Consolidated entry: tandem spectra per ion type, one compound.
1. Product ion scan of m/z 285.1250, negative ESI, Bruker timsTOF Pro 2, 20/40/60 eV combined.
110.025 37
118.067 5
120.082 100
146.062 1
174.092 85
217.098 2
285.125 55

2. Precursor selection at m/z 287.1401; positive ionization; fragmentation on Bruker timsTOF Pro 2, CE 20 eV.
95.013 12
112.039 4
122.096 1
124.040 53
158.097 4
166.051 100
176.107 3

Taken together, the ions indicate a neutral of 286.1323 from 285.1250 as [M-H]-; 286.1328 from 287.1401 as [M+H]+.
1. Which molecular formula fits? C16H18N2O3
2. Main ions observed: from the [M+H]+ precursor, 166.051 C8H8NO3+; 158.097 C11H12N+; 124.040 C6H6NO2+; 112.039 C5H6NO2+; 95.013 C5H3O2+
3. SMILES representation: Cc1ccc(NC(=O)CCNC(=O)c2ccco2)cc1C
